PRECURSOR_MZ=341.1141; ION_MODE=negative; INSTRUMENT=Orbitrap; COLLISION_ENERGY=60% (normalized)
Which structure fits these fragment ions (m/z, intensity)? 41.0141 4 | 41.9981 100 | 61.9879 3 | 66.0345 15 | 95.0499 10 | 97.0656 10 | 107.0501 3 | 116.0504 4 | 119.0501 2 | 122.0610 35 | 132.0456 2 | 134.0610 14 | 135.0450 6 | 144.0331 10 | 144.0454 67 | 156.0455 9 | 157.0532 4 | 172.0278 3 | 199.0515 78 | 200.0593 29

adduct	[M-H]-
formula	C18H18N2O5
fragments	200.0593 C11H8N2O2-; 199.0515 C11H7N2O2-; 156.0455 C10H6NO-; 144.0454 C9H6NO-; 134.0610 C8H8NO-; 122.0610 C7H8NO-; 66.0345 C4H4N-; 41.9981 CNO-
diagnostic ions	41.9981 = cyanate
smiles	O=C(NC(C(=O)O)c1ccc2c(c1)CCO2)c1noc2c1CCCC2
